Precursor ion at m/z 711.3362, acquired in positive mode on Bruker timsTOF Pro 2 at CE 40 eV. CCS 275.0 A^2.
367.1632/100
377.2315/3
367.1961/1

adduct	[2M+Na]+
formula	C19H24N2O4
fragments	367.1632 C19H24N2NaO4+
